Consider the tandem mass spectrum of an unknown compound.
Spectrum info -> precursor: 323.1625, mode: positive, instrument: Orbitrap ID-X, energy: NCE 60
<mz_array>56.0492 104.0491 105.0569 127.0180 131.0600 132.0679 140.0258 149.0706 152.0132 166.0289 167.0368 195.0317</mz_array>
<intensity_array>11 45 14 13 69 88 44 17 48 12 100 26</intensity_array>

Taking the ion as [M+H]+, the neutral mass is 323.1625 - 1.0073 = 322.1552 Da.
Searched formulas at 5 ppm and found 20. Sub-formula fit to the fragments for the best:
C14H19FN6O2 -0.4 ppm, 90%
C15H23N4O2P -2.0 ppm, 88%
C16H23ClN4O -2.5 ppm, 100%
C17H18N6O +3.1 ppm, 95%
Unlike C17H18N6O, C16H23ClN4O can explain m/z 195.0317, namely as C9H8ClN2O+.
Taking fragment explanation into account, C16H23ClN4O ranks highest (-2.5 ppm; RDBE 7).
Fragment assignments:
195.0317 C9H8ClN2O+, loss of C7H16N2
167.0368 C8H8ClN2+, loss of C8H16N2O
132.0679 C8H8N2+, loss of C8H16ClN2O
131.0600 C8H7N2+, loss of C8H17ClN2O
56.0492 C3H6N+, loss of C13H18ClN3O
Cleaved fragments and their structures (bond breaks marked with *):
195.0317 *C(=O)c1cc(NC2CC2)ncc1Cl
167.0368 *c1cc(NC2CC2)ncc1Cl
132.0679 *c1cnc(NC2CC2)cc1*
131.0600 *c1cnc(NC2CC2)cc1*
The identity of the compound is CC(C)N1CCN(C(=O)c2cc(NC3CC3)ncc2Cl)CC1, formula C16H23ClN4O.
